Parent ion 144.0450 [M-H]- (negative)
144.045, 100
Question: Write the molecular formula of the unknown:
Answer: C9H7NO
Question: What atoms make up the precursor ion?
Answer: C9H6NO-
Question: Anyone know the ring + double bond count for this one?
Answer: 7
Question: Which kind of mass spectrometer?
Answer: Orbitrap ID-X
Question: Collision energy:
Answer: NCE 20%
